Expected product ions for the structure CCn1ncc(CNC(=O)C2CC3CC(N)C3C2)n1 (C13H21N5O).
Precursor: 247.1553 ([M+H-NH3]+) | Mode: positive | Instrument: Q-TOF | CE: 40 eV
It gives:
strong (>30%): 77.040 [C6H5+] 91.055 [C7H7+] 93.071 [C7H9+] 110.072 [C5H8N3+]
medium (5-30%): 82.041 [C3H4N3+]
CCS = 159.6
